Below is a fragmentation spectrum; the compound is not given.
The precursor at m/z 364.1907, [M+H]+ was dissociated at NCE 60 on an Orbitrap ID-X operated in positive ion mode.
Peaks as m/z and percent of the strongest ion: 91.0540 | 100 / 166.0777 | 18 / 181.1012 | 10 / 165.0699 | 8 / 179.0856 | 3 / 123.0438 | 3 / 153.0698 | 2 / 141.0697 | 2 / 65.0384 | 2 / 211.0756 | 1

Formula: C23H25NO3
Smiles: OCCNCc1ccc(OCc2ccccc2)c(OCc2ccccc2)c1
